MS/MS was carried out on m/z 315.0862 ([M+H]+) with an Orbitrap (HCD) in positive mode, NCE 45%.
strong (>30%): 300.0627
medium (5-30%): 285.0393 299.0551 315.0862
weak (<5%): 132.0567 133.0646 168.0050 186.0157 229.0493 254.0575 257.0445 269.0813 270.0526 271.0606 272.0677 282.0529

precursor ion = C17H15O6+
formula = C17H14O6
rdbe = 11
groups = phenol; methoxy; benzene ring
name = Irisolidone
smiles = O=c1c(-c2ccc(OC)cc2)coc2cc(O)c(OC)c(O)c12
reported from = Pueraria montana, Iris tingitana and others
